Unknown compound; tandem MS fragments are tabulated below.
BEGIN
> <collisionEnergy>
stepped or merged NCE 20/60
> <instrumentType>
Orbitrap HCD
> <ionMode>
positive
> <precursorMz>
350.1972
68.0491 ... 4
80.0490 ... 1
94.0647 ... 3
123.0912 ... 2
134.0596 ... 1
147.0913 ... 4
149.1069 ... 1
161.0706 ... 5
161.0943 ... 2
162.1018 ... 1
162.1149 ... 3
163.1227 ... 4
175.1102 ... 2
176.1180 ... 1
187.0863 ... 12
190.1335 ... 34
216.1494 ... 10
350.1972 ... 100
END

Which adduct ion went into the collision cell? [M+H]+
What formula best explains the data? C20H23N5O
Candidate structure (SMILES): CCc1cc(N2CCN(c3nc4ccccc4o3)CC2)nc(C2CC2)n1
Known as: 2-[4-(2-cyclopropyl-6-ethylpyrimidin-4-yl)piperazin-1-yl]-1,3-benzoxazole
